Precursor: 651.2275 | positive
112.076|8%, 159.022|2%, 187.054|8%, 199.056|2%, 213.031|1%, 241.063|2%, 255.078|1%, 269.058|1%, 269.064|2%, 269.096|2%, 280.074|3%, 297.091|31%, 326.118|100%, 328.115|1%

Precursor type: [2M+H]+. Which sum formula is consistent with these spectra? C14H19N3O4S. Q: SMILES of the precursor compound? CCOC(=O)c1sc(NC(=O)C2(C)CCC(=O)NC2)nc1C. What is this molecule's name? ethyl 4-methyl-2-(3-methyl-6-oxopiperidine-3-amido)-1,3-thiazole-5-carboxylate. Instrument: Bruker timsTOF Pro 2. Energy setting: stepped 20/40/60 eV. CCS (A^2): 227.7.
